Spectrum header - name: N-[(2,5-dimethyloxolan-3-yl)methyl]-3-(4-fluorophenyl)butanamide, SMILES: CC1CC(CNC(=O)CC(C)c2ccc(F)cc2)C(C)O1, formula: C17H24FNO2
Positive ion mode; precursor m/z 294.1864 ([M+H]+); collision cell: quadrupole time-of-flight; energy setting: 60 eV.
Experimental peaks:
103.055 100
123.061 65
77.040 21
109.046 13
121.046 2
102.048 2
